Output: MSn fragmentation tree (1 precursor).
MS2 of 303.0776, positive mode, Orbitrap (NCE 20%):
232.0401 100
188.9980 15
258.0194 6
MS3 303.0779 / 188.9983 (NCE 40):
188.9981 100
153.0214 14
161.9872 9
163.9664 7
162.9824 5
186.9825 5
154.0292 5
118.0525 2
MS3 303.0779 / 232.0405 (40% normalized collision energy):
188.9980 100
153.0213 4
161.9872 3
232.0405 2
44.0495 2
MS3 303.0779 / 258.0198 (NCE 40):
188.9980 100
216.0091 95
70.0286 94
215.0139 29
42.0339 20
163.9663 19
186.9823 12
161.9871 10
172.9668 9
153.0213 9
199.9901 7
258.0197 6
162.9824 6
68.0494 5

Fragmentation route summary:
C12H17Cl2N4O+, minus C5H10N2O gives C7H7Cl2N2+
C12H17Cl2N4O+, minus C3H5NO gives C9H12Cl2N3+
C12H17Cl2N4O+, minus C2H7N gives C10H10Cl2N3O+
{"adduct": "[M+H]+", "formula": "C12H16Cl2N4O", "smiles": "CCNC(=O)N1CCN(c2ncc(Cl)cc2Cl)CC1"}
